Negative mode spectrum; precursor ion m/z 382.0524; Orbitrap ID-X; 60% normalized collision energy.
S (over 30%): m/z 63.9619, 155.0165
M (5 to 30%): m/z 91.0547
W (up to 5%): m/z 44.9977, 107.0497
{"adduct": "[M+HCOO]-", "formula": "C16H16ClNO3S", "groups": "amide, sulfone, benzene ring, aryl chloride", "smiles": "Cc1ccc(S(=O)(=O)CCC(=O)Nc2ccc(Cl)cc2)cc1", "name": "N-(4-chlorophenyl)-3-[(4-methylphenyl)sulfonyl]propanamide"}
